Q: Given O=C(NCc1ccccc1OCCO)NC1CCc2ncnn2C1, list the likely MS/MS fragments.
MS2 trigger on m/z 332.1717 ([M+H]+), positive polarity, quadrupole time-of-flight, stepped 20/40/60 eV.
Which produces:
strong (>30%): 133.0657 332.1722 105.0708 151.0763
medium (5-30%): 165.0779 107.0501 139.0987 77.0399
